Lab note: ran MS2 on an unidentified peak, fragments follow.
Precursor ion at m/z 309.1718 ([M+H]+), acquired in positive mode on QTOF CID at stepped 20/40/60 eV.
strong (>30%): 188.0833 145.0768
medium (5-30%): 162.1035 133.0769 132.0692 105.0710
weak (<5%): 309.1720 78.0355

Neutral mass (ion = [M+H]+): 309.1718 - 1.0073 = 308.1645 Da.
Mass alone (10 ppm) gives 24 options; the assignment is C18H20N4O, error +2.6 ppm, RDBE 11.
Explained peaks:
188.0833 C10H10N3O+, loss of C8H11N
162.1035 C9H12N3+, loss of C9H9NO
145.0768 C9H9N2+, loss of C9H12N2O
133.0769 C8H9N2+, loss of C10H12N2O
132.0692 C8H8N2+, loss of C10H13N2O
For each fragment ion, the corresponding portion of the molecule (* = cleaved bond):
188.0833 *C(=O)NCCc1cn2ccccc2n1
162.1035 *NCCc1cn2ccccc2n1
145.0768 *CCc1cn2ccccc2n1
133.0769 *Cc1cn2ccccc2n1
Result: 3-(2-{imidazo[1,2-a]pyridin-2-yl}ethyl)-1-(1-phenylethyl)urea | C18H20N4O | CC(NC(=O)NCCc1cn2ccccc2n1)c1ccccc1
